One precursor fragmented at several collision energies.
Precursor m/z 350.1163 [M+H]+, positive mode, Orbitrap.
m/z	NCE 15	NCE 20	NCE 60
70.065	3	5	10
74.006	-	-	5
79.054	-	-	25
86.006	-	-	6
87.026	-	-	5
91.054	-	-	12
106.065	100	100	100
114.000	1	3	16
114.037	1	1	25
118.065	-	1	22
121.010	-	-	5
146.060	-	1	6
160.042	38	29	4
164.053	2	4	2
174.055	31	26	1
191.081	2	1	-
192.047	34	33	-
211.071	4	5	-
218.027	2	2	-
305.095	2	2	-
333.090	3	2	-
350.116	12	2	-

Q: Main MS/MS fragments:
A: 192.047 C10H10NOS+, 174.055 C10H8NO2+, 160.042 C6H10NO2S+, 118.065 C8H8N+, 114.037 C5H8NS+, 114.000 C4H4NOS+, 106.065 C7H8N+, 91.054 C7H7+
Q: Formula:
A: C16H19N3O4S
Q: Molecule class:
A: Organoheterocyclic compounds > Lactams > Beta lactams
Q: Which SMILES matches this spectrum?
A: CC1(C)SC2C(NC(=O)C(N)c3ccccc3)C(=O)N2C1C(=O)O
Q: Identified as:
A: Ampicillin
Q: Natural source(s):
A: Streptomyces niveus, Streptomyces koyangensis, Streptomyces hygroscopicus, Streptomyces albidoflavus
